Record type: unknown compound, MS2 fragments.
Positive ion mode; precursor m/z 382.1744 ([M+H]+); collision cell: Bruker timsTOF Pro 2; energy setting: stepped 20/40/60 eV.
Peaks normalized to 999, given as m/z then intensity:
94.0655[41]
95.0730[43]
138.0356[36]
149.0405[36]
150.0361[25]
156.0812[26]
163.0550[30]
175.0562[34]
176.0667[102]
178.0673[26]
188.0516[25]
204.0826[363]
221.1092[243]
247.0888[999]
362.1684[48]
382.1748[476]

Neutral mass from [M+H]+: 382.1744 - 1.0073 = 381.1671 Da.
10 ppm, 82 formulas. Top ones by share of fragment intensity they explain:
C14H20FN9O3 -0.5 ppm, 100%
C20H26F2NO2P +0.5 ppm, 100%
C22H24FN3S -1.0 ppm, 100%
C19H22F3N3O2 +1.9 ppm, 100%
C19H25F2N3OS -4.0 ppm, 100%
Although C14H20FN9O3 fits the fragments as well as C19H22F3N3O2 does, the formula is C19H22F3N3O2 (+1.9 ppm, RDBE 9).
Major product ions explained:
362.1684 C19H22F2N3O2+, loss of hydrogen fluoride (FH)
247.0888 C13H12FN2O2+, loss of C6H11F2N
95.0730 C6H9N+, loss of C13H14F3N2O2
94.0655 C6H8N+, loss of C13H15F3N2O2
These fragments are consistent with N-[(2,2-difluorocyclopentyl)methyl]-4-(6-fluoro-1,2-benzoxazol-3-yl)piperidine-1-carboxamide, C19H22F3N3O2 (O=C(NCC1CCCC1(F)F)N1CCC(c2noc3cc(F)ccc23)CC1).
